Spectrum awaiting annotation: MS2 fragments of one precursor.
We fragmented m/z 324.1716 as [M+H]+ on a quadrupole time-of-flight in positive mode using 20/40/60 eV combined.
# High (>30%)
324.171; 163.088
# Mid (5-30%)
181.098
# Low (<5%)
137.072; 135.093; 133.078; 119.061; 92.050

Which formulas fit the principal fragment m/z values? 163.088 C9H11N2O+; 135.093 C8H11N2+; 92.050 C6H6N+
Determine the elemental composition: C19H21N3O2
Structural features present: amide, aniline nitrogen, benzene ring, pyridine, morpholine
Suggested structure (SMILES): O=C(c1cc(N2CCOCC2)ccn1)N1CCCc2ccccc21
